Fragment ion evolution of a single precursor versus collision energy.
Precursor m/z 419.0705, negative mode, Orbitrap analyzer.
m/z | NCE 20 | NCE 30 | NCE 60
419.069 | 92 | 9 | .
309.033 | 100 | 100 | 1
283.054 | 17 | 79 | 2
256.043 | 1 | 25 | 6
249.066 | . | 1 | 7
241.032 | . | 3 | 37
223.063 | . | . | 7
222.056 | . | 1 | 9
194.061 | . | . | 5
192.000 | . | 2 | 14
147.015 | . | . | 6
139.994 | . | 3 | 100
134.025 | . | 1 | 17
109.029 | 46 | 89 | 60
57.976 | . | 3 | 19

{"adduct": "[M-H]-", "formula": "C22H16N2O5S", "name": "COH29", "smiles": "O=C(Nc1nc(-c2ccc(O)c(O)c2)c(-c2ccccc2)s1)c1ccc(O)c(O)c1"}
